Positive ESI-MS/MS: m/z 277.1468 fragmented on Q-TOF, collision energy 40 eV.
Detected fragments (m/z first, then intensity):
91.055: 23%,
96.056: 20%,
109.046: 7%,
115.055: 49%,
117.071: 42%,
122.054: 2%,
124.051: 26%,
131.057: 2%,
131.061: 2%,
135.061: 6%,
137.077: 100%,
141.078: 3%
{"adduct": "[M+H]+", "neutral_mass": "276.1386", "precursor_ion": "C14H18FN4O+", "fragments": "137.077 C9H10F+; 124.051 C5H6N3O+; 109.046 C7H6F+", "diagnostic_ions": "109.046 = fluorobenzyl", "formula": "C14H17FN4O", "rdbe": "8", "groups": "amide, benzene ring, aryl fluoride", "smiles": "Cc1n[nH]c(CC(=O)NC(C)c2ccc(F)c(C)c2)n1"}
